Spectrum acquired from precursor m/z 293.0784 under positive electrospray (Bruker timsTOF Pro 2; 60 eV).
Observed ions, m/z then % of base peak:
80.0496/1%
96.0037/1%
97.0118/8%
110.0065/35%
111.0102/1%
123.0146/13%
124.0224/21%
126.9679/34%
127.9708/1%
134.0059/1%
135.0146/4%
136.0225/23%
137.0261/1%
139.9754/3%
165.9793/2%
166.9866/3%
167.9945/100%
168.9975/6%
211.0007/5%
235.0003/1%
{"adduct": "[M+H]+", "formula": "C14H16N2OS2", "smiles": "CCC1(CNC(=O)c2cnc(-c3ccsc3)s2)CC1", "name": "N-[(1-ethylcyclopropyl)methyl]-2-(thiophen-3-yl)-1,3-thiazole-5-carboxamide"}
